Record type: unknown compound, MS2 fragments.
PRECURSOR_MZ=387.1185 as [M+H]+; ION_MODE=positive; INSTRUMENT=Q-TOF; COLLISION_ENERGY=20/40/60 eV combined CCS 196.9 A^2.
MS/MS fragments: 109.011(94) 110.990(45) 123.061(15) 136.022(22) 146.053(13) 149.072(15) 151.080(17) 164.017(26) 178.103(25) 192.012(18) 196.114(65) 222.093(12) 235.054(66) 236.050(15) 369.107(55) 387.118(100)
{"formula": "C20H19FN2O3S", "smiles": "Cc1cc(C2CN(C(=O)Cc3coc(-c4cccs4)n3)CCO2)ccc1F", "name": "1-[2-(4-fluoro-3-methylphenyl)morpholin-4-yl]-2-[2-(thiophen-2-yl)-1,3-oxazol-4-yl]ethan-1-one"}
